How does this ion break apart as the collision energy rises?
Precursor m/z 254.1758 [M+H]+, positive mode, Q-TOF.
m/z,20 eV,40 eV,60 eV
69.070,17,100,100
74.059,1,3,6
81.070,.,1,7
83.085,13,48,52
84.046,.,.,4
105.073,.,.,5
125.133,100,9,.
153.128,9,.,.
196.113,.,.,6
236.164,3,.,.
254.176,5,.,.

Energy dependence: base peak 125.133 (C9H17+) at low CE -> 69.070 (C5H9+) at high CE.
Formula	C14H23NO3
Smiles	O=C(NC1CCOC1=O)C1CC(C)CC(C)(C)C1
